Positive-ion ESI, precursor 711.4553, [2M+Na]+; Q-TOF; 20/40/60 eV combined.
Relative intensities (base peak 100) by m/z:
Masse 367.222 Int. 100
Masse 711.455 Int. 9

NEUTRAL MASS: 344.2325
FORMULA: C18H28N6O
RDBE: 8
